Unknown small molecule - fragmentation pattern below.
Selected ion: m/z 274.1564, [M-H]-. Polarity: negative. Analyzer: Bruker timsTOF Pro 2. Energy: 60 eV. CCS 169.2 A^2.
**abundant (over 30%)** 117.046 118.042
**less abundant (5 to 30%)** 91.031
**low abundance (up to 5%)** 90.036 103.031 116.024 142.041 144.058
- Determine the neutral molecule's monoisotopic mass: 275.1634
- Main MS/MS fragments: 144.058 C8H6N3-; 142.041 C8H4N3-; 118.042 C6H4N3-; 117.046 C7H5N2-; 91.031 C5H3N2-
- Determine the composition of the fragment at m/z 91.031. C5H3N2-
- Which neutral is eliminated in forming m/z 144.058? C7H14O2
- What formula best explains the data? C15H21N3O2
- Number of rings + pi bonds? 7
- What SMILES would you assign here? N#Cc1ccc(NC(CO)C(O)C2CCCCC2)nc1
